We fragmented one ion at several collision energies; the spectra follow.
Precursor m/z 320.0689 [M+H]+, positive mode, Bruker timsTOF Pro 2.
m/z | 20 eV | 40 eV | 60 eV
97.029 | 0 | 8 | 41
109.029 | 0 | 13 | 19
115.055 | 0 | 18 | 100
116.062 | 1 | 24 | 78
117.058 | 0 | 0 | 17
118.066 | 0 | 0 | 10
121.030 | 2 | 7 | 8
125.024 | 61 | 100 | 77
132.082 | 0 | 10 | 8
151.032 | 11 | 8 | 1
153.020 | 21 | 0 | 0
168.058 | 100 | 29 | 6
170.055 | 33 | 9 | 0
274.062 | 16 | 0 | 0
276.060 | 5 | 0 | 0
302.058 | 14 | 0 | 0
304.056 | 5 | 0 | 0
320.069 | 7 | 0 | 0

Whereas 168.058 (C9H11ClN+) is the most intense fragment under gentle conditions, 115.055 (C9H7+) prevails under harsh ones.
Q: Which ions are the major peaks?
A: 302.058 C16H13ClNO3+, 274.062 C15H13ClNO2+, 168.058 C9H11ClN+, 151.032 C9H8Cl+, 125.024 C6H5O3+, 117.058 C8H7N+, 116.062 C9H8+, 115.055 C9H7+
Q: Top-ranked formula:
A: C16H14ClNO4
Q: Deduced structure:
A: O=C(O)Cc1occc1C(=O)NC1(c2ccccc2Cl)CC1
Q: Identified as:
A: 2-(3-{[1-(2-chlorophenyl)cyclopropyl]carbamoyl}furan-2-yl)acetic acid
